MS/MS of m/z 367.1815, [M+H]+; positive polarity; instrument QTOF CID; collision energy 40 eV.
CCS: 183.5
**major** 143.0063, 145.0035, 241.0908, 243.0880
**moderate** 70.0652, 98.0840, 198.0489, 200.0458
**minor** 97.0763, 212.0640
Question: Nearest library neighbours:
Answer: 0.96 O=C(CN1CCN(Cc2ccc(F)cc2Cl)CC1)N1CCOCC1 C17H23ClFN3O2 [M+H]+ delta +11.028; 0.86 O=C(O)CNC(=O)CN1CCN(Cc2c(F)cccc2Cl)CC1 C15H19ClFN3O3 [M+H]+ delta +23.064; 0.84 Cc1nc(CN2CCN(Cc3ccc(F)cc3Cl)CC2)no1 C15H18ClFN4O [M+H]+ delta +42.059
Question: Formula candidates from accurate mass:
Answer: C17H24ClFN6 (+2.0 ppm), C20H22F4N2 (+6.3 ppm), C12H27ClN8OS (+6.9 ppm), C11H23FN8O5 (-9.1 ppm), C18H27N2O4P (+9.2 ppm); 61 CHNOPSFCl formulas within 10 ppm
Question: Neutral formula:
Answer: C17H24ClFN6
Question: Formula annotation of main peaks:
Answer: 241.0908 C12H15ClFN2+; 198.0489 C10H10ClFN+; 143.0063 C7H5ClF+; 98.0840 C5H10N2+; 70.0652 C4H8N+
Question: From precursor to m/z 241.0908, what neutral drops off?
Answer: C5H10N4
Question: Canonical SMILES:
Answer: CC(C)(C)n1nnnc1CN1CCN(Cc2ccc(F)cc2Cl)CC1
